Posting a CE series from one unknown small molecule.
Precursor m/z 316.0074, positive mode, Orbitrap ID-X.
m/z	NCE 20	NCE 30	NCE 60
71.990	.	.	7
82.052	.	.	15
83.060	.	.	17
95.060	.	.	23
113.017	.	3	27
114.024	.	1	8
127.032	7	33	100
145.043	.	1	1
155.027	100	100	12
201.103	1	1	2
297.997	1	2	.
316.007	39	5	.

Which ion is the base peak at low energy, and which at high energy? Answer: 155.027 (C6H7N2OS+) and 127.032 (C5H7N2S+), respectively.
1. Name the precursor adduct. [M+H]+
2. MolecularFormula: C12H11Cl2N3OS
3. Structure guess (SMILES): Cn1ccnc1SCC(=O)Nc1cc(Cl)ccc1Cl
4. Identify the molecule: N-(2,5-dichlorophenyl)-2-[(1-methyl-1H-imidazol-2-yl)sulfanyl]acetamide
